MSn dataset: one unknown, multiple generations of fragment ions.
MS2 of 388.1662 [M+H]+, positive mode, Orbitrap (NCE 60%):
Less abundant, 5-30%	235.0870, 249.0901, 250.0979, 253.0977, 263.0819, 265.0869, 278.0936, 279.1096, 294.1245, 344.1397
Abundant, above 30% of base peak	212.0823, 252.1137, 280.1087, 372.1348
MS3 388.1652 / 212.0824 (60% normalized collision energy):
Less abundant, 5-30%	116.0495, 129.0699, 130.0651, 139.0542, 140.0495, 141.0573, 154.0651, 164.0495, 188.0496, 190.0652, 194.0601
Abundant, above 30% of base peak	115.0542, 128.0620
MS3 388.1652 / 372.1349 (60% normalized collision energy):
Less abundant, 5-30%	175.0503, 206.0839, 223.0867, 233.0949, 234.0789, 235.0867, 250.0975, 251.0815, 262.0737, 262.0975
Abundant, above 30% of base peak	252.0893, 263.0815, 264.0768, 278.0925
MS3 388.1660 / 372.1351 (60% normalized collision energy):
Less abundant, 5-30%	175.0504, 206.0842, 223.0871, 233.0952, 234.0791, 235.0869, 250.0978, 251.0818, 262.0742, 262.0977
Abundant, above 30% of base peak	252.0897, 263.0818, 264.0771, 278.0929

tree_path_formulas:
C23H22N3O3+, minus CH4 gives C22H18N3O3+
C23H22N3O3+, minus CH4 gives C22H18N3O3+
1. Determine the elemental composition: C23H21N3O3
2. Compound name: APS-2-79
3. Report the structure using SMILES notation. c1cc(Oc2ccccc2)cc(C)c1Nc1ncnc2cc(OC)c(OC)cc12
